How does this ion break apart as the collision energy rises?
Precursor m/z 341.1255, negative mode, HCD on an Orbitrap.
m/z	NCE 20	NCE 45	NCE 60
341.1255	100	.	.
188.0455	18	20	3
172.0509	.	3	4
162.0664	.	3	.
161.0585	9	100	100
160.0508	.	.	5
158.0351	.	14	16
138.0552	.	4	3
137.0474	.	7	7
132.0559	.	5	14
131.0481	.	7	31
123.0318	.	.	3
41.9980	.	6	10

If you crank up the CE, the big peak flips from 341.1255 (C17H17N4O4-) to 161.0585 (C8H7N3O-).
- Precursor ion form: [M-H]-
- Fragment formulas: 188.0455 C9H6N3O2-, 161.0585 C8H7N3O-, 158.0351 C8H4N3O-, 132.0559 C7H6N3-, 131.0481 C7H5N3-, 41.9980 CNO-
- What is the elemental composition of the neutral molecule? C17H18N4O4
- Deduced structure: c1c(C)n(C)cc(OCC(=O)Nc2ccc3nc(CO)[nH]c3c2)c1=O
